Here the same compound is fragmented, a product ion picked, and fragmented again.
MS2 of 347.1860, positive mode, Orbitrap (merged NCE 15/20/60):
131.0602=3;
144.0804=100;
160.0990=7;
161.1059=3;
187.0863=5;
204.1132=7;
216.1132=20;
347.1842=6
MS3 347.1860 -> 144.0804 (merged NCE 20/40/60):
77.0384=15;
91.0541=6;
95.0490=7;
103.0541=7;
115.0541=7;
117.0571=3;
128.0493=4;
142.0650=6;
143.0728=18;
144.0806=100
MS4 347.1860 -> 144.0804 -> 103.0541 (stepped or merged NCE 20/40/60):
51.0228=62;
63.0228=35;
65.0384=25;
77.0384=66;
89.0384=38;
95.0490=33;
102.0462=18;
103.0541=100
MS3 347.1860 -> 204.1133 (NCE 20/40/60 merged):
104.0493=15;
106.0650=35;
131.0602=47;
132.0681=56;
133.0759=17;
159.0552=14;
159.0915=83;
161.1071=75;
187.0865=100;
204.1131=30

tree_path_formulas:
C21H23N4O+ -(C11H13N3O)-> C10H10N+ -(C2H3N)-> C8H7+
C21H23N4O+ -(C10H9N)-> C11H14N3O+
ADDUCT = [M+H]+
FORMULA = C21H22N4O
SMILES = CCn1cc(NC(=O)NCc2ccc3[nH]c(C)cc3c2)c2ccccc21
